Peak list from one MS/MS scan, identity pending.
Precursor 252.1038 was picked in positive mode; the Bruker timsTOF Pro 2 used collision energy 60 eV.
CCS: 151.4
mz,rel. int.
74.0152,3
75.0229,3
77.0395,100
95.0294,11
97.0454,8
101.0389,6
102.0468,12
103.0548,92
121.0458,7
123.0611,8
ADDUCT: [M+H]+
NEUTRAL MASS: 251.0958
PRECURSOR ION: C13H15FNO3+
FRAGMENTS: 123.0611 C8H8F+, 121.0458 C8H6F+, 102.0468 C8H6+, 101.0389 C8H5+, 97.0454 C6H6F+, 95.0294 C6H4F+, 74.0152 C6H2+
FORMULA: C13H14FNO3
RDBE: 7
GROUPS: carboxylic acid, lactam, benzene ring, aryl fluoride
SMILES: O=C(O)C1CC(=O)N(CCc2ccc(F)cc2)C1
